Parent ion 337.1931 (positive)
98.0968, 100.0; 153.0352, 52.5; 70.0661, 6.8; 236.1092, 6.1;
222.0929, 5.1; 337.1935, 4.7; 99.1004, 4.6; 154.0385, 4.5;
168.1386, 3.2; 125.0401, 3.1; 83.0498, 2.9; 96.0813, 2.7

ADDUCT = [M+H]+
FORMULA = C18H25FN2O3
PRECURSOR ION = C18H26FN2O3+
GROUPS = amide, methoxy, tertiary amine, benzene ring, piperidine, aryl fluoride
SMILES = O=C(NC1CCN(CC2CCOC2)CC1)c1cccc(OC)c1F
INSTRUMENT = Bruker timsTOF Pro 2
COLLISION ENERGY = 40 eV
CCS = 182.5
